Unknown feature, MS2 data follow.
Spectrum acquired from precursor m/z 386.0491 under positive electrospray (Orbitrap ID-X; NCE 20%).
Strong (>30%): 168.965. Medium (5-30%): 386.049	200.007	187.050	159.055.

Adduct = [M+H]+
Formula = C18H16BrN3O2
Smiles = c1ccc2c(=O)[nH]nc(CC(=O)N(C)Cc3ccccc3Br)c2c1
